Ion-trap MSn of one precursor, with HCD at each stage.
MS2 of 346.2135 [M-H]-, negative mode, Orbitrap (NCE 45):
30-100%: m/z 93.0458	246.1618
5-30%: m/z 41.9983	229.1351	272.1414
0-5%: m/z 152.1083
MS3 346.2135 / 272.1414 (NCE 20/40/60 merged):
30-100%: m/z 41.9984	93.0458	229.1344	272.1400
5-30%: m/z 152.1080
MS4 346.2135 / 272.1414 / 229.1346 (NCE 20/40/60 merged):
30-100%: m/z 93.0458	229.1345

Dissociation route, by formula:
C19H28N3O3-, minus C4H10O gives C15H18N3O2-, minus CHNO gives C14H17N2O-
Formula: C19H29N3O3
Smiles: CC(NC(=O)OC(C)(C)C)C1CCC(C(=O)Nc2ccncc2)CC1
